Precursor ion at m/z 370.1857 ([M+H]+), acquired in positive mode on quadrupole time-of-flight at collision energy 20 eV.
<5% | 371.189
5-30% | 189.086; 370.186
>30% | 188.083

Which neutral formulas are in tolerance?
C17H22F3N5O (+2.1 ppm), C16H33Cl2N3S (+3.2 ppm), C19H23N5O3 (-4.5 ppm); 50 CHNOPSFCl formulas within 10 ppm
What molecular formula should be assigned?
C17H22F3N5O
Write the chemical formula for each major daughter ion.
188.083 C10H10N3O+
Name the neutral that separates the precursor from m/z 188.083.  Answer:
C7H13F3N2
What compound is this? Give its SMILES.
CC(N1CCN(C(=O)NCCc2cn3ccccc3n2)CC1)C(F)(F)F
